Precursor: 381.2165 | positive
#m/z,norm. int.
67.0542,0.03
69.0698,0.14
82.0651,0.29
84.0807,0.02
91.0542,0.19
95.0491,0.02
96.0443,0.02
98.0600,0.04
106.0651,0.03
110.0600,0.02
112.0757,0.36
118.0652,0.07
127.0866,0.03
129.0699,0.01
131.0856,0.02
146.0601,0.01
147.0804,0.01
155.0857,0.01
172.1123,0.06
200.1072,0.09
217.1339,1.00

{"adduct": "[M+H]+", "formula": "C23H28N2O3", "fragments": "217.1339 C13H17N2O+, 200.1072 C13H14NO+, 172.1123 C12H14N+, 118.0652 C8H8N+, 112.0757 C6H10NO+, 91.0542 C7H7+, 82.0651 C5H8N+, 69.0698 C5H9+", "groups": "amide; benzene ring; piperidine", "smiles": "CC(C)c1cccc(OC(C(=O)N2CCC(C(N)=O)CC2)c2ccccc2)c1", "instrument": "Orbitrap ID-X", "collision_energy": "60% (normalized)"}
